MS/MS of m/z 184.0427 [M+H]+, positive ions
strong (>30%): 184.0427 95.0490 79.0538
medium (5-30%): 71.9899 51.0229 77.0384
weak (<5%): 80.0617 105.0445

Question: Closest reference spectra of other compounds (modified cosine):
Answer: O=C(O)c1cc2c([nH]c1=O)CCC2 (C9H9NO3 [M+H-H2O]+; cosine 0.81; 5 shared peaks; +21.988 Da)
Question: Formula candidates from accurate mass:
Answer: C8H9NO2S (+0.1 ppm), C6H3F2N5 (-1.2 ppm)
Question: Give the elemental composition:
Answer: C8H9NO2S
Question: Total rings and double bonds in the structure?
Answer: 5
Question: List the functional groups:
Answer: carboxylic acid; thiazole
Question: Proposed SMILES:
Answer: O=C(O)c1nc2c(s1)CCCC2
Question: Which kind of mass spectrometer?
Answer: Orbitrap ID-X, MSn scans merged into one pseudo-MS2
Question: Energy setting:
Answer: stepped or merged NCE 20/40/60
